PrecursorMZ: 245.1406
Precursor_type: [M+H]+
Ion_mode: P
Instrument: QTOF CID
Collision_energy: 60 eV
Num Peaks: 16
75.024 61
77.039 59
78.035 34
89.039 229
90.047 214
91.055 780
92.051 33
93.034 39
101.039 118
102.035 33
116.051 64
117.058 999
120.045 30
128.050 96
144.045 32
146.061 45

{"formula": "C13H16N4O", "smiles": "Oc1ccc(-n2cc(CNCC3CC3)nn2)cc1"}
